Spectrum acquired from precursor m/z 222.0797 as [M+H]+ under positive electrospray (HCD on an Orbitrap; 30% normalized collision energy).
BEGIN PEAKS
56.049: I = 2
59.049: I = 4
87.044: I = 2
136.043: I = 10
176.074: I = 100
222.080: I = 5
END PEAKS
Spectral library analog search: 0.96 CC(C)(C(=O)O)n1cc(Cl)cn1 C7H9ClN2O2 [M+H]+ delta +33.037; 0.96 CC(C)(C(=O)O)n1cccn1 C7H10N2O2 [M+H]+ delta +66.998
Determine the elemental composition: C8H15NO4S
Which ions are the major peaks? 176.074 C7H14NO2S+, 136.043 C4H10NO2S+, 59.049 C3H7O+
Candidate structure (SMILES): CC(C)(C(=O)O)N1CCS(=O)(=O)CC1
